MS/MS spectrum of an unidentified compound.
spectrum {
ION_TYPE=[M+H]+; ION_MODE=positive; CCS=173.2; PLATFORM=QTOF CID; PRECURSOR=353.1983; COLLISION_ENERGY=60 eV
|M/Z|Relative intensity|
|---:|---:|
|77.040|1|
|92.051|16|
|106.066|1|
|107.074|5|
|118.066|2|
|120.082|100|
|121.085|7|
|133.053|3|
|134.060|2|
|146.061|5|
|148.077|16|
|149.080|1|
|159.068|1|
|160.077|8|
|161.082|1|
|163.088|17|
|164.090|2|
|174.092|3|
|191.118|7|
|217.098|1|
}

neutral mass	352.1899
formula	C20H24N4O2
groups	urea, pyridine, piperidine
smiles	Cc1cccnc1CCNC(=O)N1CC2CC(C1)c1cccc(=O)n1C2
